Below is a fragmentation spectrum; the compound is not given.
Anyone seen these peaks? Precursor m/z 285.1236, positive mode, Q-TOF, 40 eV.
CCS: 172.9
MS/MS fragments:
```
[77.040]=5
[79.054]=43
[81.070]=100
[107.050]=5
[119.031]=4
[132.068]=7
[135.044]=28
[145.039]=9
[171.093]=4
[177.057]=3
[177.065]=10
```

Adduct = [M+H-H2O]+
Neutral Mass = 302.1267
Precursor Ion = C16H17N2O3+
Fragments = 177.065 C9H9N2O2+; 145.039 C8H5N2O+; 135.044 C8H7O2+; 81.070 C6H9+; 79.054 C6H7+
Diagnostic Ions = 77.040 = phenyl
Formula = C16H18N2O4
Rdbe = 9
Groups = ester; alcohol; methoxy; benzene ring
Smiles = COC(=O)c1ccc(-c2noc(CC3(O)CCCC3)n2)cc1
